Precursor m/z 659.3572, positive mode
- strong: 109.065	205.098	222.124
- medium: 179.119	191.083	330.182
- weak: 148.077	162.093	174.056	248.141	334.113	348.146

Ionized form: [2M+H]+
Monoisotopic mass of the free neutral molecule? 329.1739
MolecularFormula: C18H23N3O3
Ion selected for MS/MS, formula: C36H47N6O6+
Peak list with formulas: 222.124 C11H16N3O2+, 205.098 C11H13N2O2+, 109.065 C7H9O+
Give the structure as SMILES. CNC(=O)c1cccc(CCNC(=O)NC(C)c2ccc(C)o2)c1
Instrument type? Bruker timsTOF Pro 2
Which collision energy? stepped 20/40/60 eV
Collision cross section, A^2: 245.3
